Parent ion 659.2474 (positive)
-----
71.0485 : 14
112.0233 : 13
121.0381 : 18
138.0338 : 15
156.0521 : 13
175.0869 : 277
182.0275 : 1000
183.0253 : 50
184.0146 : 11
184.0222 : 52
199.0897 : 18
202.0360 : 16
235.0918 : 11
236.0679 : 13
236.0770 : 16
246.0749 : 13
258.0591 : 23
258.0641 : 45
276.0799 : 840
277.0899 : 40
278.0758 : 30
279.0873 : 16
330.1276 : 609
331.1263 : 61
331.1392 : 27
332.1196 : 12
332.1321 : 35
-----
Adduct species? [2M+H]+. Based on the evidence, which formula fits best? C17H19N3O2S. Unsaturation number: 10. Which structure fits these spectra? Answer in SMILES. O=C(c1csc(C2CCCO2)n1)N(CC1CC1)c1cccnc1. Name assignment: N-(cyclopropylmethyl)-2-(oxolan-2-yl)-N-(pyridin-3-yl)-1,3-thiazole-4-carboxamide. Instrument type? Bruker timsTOF Pro 2. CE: 60 eV. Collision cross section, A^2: 252.1.
